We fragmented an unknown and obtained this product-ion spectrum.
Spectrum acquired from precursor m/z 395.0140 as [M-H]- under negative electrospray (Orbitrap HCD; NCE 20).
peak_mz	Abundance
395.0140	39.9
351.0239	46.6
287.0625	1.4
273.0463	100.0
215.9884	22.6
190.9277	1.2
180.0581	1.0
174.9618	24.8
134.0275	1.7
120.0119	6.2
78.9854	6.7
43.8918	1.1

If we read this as [M-H]-, the neutral should be 395.0140 + 1.0073 = 396.0213 Da.
Formula: C13H17ClN2O6S2, -1.0 ppm, RDBE 6 (one of 123 candidates at 5 ppm).
Fragment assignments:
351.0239 C12H16ClN2O4S2-, loss of carbon dioxide (CO2)
273.0463 C11H14ClN2O2S-, loss of C2H2O4S
215.9884 C8H7ClNO2S-, loss of C5H9NO4S
174.9618 C6H4ClO2S-, loss of C7H12N2O4S
78.9854 CH3O2S-, loss of C12H13ClN2O4S
These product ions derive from CS(=O)(=O)N1CCCN(S(=O)(=O)c2cc(Cl)cc(C(=O)O)c2)CC1, molecular formula C13H17ClN2O6S2.
